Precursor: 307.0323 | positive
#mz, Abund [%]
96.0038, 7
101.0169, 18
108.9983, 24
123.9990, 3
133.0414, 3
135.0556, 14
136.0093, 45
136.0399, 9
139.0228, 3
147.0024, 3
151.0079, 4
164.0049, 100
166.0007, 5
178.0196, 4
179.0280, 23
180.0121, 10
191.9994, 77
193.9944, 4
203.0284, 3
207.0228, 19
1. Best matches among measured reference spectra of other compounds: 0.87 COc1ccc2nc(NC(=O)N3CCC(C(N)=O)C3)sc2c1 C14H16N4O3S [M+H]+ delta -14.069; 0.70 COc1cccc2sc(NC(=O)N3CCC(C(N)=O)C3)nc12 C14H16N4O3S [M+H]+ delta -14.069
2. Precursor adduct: [M+H]+
3. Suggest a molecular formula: C12H10N4O2S2
4. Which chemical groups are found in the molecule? amide, methoxy, benzene ring, thiazole
5. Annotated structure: COc1ccc2nc(NC(=O)c3snnc3C)sc2c1
6. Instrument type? Bruker timsTOF Pro 2
7. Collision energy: 60 eV
8. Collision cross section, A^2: 168.2
